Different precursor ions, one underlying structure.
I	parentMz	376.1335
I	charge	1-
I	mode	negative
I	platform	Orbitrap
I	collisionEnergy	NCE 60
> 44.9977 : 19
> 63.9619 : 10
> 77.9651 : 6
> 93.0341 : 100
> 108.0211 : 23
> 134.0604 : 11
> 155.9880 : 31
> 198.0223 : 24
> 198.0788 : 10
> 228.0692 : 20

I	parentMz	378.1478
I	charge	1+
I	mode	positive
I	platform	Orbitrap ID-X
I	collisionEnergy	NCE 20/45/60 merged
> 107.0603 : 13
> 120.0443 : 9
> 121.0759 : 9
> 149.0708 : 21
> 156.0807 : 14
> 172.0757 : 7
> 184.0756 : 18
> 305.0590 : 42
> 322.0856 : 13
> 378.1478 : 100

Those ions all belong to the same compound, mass 377.1408 from 376.1335 as [M-H]-; 377.1405 from 378.1478 as [M+H]+.
FORMULA: C18H23N3O4S
FRAGMENTS: from the [M+H]+ precursor, 322.0856 C14H16N3O4S+, 305.0590 C14H13N2O4S+, 149.0708 C8H9N2O+, 120.0443 C7H6NO+, 107.0603 C6H7N2+
SMILES: CCC(C)NS(=O)(=O)c1ccc(OCC(=O)NCc2ccncc2)cc1
